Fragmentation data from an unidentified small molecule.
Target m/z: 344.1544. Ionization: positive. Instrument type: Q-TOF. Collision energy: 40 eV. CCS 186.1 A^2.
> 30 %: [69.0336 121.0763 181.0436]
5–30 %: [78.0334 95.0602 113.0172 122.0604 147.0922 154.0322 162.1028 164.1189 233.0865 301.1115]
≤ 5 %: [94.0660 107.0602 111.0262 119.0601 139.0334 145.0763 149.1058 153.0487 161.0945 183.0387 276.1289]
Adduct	[M+H]+
Neutral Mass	343.1467
Precursor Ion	C17H22N5OS+
Fragments	233.0865 C11H13N4S+, 181.0436 C8H9N2OS+, 164.1189 C9H14N3+, 162.1028 C9H12N3+, 147.0922 C9H11N2+, 121.0763 C7H9N2+, 113.0172 C4H5N2S+, 69.0336 C4H5O+
Formula	C17H21N5OS
Rdbe	10
Groups	amide, tertiary amine, aniline nitrogen, pyridine, piperazine, thiazole
Smiles	O=C(Nc1nc(CN2CCN(c3ccccn3)CC2)cs1)C1CC1
